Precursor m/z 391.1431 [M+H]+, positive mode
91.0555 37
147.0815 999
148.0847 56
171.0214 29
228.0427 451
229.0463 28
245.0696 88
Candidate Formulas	C14H27FO9S (-0.4 ppm), C20H23ClN2O4 (+3.0 ppm), C18H27FO4S2 (+6.0 ppm), C12H24F2N4O6S (-6.8 ppm), C12H22ClF3N6O3 (-9.2 ppm); 139 CHNOPSFCl formulas within 10 ppm
Formula	C20H23ClN2O4
Diagnostic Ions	91.0555 = benzyl/tropylium
Smiles	COc1cc(CNC2CCCOc3ccccc32)cc(Cl)c1OCC(N)=O
Instrument	Bruker timsTOF Pro 2
Collision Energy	20 eV
Ccs	206.7
